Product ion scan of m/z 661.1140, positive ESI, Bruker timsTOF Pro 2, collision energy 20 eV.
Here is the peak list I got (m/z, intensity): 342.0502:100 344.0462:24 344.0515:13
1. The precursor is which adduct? [2M+Na]+
2. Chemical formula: C16H14ClNO4
3. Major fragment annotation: 342.0502 C16H14ClNNaO4+
